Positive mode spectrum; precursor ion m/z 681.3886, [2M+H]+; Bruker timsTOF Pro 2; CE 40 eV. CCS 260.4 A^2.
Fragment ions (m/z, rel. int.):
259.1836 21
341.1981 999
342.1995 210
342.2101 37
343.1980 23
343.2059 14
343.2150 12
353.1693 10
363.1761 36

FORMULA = C19H24N4O2
FRAGMENTS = 341.1981 C19H25N4O2+
NAME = N-{4-[(butan-2-yl)carbamoyl]phenyl}-5H,6H,7H,8H-imidazo[1,5-a]pyridine-7-carboxamide
SMILES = CCC(C)NC(=O)c1ccc(NC(=O)C2CCn3cncc3C2)cc1
